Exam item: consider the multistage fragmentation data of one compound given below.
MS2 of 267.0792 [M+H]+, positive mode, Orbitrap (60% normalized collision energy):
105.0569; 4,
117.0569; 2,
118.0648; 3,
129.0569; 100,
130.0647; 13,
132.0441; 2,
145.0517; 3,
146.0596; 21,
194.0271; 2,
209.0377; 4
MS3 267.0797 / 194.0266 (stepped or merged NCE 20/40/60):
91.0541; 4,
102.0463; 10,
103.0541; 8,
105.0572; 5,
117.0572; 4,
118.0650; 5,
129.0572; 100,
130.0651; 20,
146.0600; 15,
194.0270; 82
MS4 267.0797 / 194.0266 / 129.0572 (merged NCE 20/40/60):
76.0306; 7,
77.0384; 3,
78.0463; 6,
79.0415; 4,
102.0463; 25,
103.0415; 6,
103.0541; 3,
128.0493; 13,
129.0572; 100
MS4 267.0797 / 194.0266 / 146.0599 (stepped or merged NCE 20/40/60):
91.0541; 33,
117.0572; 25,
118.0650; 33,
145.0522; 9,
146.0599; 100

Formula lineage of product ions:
C12H15N2O3S+, minus C3H7NO gives C9H8NO2S+, minus HO2S gives C9H7N+
C12H15N2O3S+, minus C3H7NO gives C9H8NO2S+, minus OS gives C9H8NO+
1. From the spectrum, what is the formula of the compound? C12H14N2O3S
2. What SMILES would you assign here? COCCNS(=O)(=O)c1cccc2cnccc12
